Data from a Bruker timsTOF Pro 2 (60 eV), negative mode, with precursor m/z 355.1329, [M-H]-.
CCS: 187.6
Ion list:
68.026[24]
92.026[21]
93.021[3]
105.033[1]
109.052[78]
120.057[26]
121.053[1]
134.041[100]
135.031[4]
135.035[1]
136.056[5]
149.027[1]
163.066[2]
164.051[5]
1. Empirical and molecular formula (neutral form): C17H17FN6O2
2. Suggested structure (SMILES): Cc1cc(F)ccc1-n1cc(O)c(C(=O)NC2(c3nnc[nH]3)CCC2)n1
